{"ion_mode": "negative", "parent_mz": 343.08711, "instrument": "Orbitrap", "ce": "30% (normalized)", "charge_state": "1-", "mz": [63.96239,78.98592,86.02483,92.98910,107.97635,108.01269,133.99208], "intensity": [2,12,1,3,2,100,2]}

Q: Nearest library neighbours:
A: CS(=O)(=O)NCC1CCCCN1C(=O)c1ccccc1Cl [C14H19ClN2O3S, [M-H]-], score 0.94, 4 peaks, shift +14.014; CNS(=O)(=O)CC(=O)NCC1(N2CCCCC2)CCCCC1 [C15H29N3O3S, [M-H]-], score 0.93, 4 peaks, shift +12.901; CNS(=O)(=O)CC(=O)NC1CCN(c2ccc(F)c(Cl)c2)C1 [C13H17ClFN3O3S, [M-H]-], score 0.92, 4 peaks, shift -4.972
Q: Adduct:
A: [M-H]-
Q: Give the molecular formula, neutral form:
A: C16H16N4O3S
Q: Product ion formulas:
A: 108.01269 C2H6NO2S-; 92.98910 CH3NO2S-; 78.98592 CH3O2S-
Q: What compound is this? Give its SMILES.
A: CNS(=O)(=O)CC(=O)Nc1ccc(-n2ncc3ccccc32)cc1
